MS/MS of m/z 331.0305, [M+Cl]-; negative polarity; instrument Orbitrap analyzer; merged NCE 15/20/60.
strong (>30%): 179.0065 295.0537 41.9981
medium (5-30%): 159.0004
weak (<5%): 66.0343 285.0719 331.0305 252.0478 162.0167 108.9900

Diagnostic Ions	41.9981 = cyanate
Formula	C10H11F3N2O5
Smiles	FC(F)(F)c1cn(C2CC(O)C(CO)O2)c(=O)[nH]c1=O
Name	Trifluridine
